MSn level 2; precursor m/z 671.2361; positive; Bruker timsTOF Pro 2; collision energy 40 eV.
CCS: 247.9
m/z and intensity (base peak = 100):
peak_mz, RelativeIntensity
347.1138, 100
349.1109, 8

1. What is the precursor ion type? [2M+Na]+
2. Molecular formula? C16H21ClN2O3
3. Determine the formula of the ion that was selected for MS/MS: C32H42Cl2N4NaO6+
